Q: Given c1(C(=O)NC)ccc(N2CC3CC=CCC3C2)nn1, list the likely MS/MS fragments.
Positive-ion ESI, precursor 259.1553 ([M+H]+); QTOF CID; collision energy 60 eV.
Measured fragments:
77.040(100)
78.035(17)
79.030(64)
79.055(43)
81.046(23)
91.055(89)
104.050(21)
108.056(36)
131.061(62)
146.072(19)
165.077(27)
205.110(22)
CCS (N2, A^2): 161.4
